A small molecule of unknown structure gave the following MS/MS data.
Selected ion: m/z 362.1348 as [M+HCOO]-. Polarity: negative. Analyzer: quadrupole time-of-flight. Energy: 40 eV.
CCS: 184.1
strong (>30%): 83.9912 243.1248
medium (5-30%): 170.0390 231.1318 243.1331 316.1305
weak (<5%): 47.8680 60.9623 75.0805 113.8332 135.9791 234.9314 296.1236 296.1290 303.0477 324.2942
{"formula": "C14H21F2N3OS", "smiles": "CC(NC(=O)NC(C)C1CCC(F)(F)CC1)c1nccs1"}
